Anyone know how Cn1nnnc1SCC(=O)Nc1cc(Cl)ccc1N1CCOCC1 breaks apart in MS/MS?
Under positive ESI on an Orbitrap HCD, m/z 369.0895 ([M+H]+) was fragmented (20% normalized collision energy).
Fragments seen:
strong (>30%): 285.0462 [C12H14ClN2O2S+] 369.0891 [C14H18ClN6O2S+]
medium (5-30%): 210.0556 211.0634 [C10H12ClN2O+] 222.0556 243.0354 [C10H12ClN2OS+] 250.0772 253.0739 [C12H14ClN2O2+] 326.0724
weak (<5%): 166.0293 212.0710 223.0637 [C11H12ClN2O+] 236.0712 249.0695 [C12H13N2O2S+] 251.0585 [C12H12ClN2O2+] 267.0356 [C12H12ClN2OS+]
